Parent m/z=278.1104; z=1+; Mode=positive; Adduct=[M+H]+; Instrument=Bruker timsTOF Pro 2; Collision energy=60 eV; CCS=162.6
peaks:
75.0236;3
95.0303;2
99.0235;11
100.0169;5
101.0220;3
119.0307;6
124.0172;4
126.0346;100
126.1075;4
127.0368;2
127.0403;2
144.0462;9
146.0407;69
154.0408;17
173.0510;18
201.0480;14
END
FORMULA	C14H13F2N3O
SMILES	CC(F)CNC(=O)c1ccc(-c2cncnc2)cc1F
NAME	2-fluoro-N-(2-fluoropropyl)-4-(pyrimidin-5-yl)benzamide
